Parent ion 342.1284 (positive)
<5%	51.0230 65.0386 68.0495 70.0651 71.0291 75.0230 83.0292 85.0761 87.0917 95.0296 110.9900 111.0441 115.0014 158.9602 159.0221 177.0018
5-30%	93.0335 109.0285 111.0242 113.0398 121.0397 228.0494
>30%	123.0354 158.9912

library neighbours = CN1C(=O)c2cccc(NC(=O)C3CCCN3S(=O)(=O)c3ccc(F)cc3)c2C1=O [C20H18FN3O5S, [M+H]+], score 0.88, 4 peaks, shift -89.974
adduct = [M+H]+
candidate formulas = C15H20FN3O3S (+0.5 ppm), C12H25Cl2N5S (+1.0 ppm), C14H22ClF2NO4 (+1.7 ppm), C9H21FN7O2PS (+3.6 ppm); 30 CHNOPSFCl formulas within 5 ppm
formula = C15H20FN3O3S
fragments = 228.0494 C10H11FNO2S+, 158.9912 C6H4FO2S+, 121.0397 C6H5N2O+, 93.0335 C6H5O+
smiles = O=C(C1CCCN1S(=O)(=O)c1ccccc1F)N1CCNCC1
instrument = Orbitrap ID-X
collision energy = NCE 60%
